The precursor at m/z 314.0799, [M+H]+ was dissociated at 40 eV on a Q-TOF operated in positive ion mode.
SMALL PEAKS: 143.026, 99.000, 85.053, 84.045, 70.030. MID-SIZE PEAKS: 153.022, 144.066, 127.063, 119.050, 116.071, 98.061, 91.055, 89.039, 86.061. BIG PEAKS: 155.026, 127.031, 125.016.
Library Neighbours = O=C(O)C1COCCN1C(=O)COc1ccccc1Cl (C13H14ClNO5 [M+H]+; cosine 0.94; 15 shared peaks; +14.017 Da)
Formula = C14H16ClNO5
Fragments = 155.026 C8H8ClO+, 127.031 C7H8Cl+, 125.016 C7H6Cl+
Diagnostic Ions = 125.016 = chlorobenzyl
Smiles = Cc1cc(OCC(=O)N2CCOCC2C(=O)O)ccc1Cl
